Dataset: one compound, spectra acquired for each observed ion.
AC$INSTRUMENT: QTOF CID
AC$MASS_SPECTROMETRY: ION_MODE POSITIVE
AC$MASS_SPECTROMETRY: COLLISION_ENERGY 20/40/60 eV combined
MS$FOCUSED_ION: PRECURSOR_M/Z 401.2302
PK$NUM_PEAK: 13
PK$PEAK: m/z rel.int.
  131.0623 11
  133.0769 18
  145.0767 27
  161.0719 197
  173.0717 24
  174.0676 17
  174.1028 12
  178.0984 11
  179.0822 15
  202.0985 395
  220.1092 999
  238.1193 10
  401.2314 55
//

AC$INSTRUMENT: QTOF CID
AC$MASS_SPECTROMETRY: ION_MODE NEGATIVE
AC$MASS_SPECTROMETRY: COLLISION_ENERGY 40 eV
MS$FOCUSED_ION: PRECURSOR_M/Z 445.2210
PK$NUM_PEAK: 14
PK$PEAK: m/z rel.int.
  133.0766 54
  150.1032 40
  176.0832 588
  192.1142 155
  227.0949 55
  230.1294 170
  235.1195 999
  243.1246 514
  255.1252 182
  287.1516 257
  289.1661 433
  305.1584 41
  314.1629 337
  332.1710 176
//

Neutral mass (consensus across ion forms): 400.2229 from 401.2302 as [M+H]+, 400.2228 from 445.2210 as [M+HCOO]-
Formula: C20H28N6O3
Fragments: from the [M+HCOO]- precursor, 314.1629 C16H20N5O2-, 289.1661 C15H21N4O2-, 243.1246 C13H15N4O-, 235.1195 C11H15N4O2-, 176.0832 C9H10N3O-
Smiles: CC(=O)NCC1CCn2ncc(C(=O)NC(c3nc(C4CC4)no3)C(C)C)c2C1
